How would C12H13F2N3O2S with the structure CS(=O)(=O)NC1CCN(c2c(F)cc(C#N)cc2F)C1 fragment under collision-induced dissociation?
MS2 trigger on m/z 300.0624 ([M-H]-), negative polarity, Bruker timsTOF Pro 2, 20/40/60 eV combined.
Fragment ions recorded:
- BIG PEAKS (> 30 %): 202.0786
- MID-SIZE PEAKS (5–30 %): 63.9634 78.9868 93.9973 134.0279 174.0474 280.0567 300.0635
Collision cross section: 167.2
